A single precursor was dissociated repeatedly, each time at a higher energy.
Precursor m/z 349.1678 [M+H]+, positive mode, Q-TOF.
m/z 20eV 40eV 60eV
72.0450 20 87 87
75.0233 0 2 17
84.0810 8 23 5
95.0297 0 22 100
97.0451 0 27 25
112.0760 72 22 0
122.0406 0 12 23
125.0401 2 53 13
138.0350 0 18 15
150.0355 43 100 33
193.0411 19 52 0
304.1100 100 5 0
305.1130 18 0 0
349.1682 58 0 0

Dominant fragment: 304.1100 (C15H15FN3O3+) at low energy, 95.0297 (C6H4F+) at high energy.
FORMULA	C17H21FN4O3
SMILES	CN(C)C(=O)N1CCC(c2nc(COc3cccc(F)c3)no2)CC1
NAME	4-{3-[(3-fluorophenoxy)methyl]-1,2,4-oxadiazol-5-yl}-N,N-dimethylpiperidine-1-carboxamide
